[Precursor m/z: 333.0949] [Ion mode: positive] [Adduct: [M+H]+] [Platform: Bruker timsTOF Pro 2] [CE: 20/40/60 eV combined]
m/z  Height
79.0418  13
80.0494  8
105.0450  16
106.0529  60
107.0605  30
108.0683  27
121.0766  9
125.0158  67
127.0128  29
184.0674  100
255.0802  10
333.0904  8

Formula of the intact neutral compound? C13H20N2O4S2
What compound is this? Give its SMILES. CS(C)(=O)=Nc1ccccc1NS(=O)(=O)CC1CCCO1
Annotated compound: N-(2-{[dimethyl(oxo)-lambda6-sulfanylidene]amino}phenyl)-1-(oxolan-2-yl)methanesulfonamide
